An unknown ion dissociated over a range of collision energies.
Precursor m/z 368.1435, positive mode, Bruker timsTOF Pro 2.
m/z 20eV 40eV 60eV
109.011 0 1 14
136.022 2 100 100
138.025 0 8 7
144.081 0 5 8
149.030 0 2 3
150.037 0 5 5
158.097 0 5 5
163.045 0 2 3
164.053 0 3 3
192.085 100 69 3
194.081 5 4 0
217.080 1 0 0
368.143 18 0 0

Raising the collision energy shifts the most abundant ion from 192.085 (C11H14NS+) to 136.022 (C7H6NS+).
ADDUCT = [M+H]+
FORMULA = C20H21N3O2S
SMILES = COc1ccccc1-c1nnc(CN2c3ccccc3SC(C)C2C)o1
